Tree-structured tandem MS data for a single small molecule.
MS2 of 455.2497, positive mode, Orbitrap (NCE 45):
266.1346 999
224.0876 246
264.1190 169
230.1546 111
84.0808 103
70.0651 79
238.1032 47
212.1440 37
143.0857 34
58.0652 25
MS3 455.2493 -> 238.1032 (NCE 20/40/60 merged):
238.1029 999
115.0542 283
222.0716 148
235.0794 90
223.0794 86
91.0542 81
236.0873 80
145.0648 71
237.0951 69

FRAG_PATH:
C30H32FN2O+ -(C14H19NO)-> C16H13FN+
Question: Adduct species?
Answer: [M+H]+
Question: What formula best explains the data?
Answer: C30H31FN2O
Question: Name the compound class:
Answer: Substituted pyrroles
Question: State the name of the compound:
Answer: Siramesine
Question: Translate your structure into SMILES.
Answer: Fc1ccc(-n2cc(CCCCN3CCC4(CC3)OCc3ccccc34)c3ccccc32)cc1
